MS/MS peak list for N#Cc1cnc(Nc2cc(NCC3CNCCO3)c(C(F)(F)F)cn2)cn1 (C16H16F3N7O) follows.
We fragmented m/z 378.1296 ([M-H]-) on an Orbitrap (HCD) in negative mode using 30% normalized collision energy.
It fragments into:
strong (>30%): 262.0598 318.1096 [C16H12N7O-] 358.1216 [C16H14F2N7O-]
medium (5-30%): 252.0557 261.0525 263.0678 [C13H7N6O-] 288.0995 290.0785 290.1151 [C15H12N7-] 338.1156 [C16H13FN7O-] 378.1281 [C16H15F3N7O-]
weak (<5%): 248.0808 260.0805 261.0883 [C14H9N6-] 273.0761 278.0712
